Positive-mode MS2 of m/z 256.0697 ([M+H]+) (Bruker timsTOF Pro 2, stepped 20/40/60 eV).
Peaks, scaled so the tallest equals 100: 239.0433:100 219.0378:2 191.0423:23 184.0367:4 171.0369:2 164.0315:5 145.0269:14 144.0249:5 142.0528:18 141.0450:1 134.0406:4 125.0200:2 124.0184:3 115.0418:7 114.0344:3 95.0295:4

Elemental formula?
C11H8F3N3O
2D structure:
NC(=O)c1ccn(-c2cccc(C(F)(F)F)c2)n1
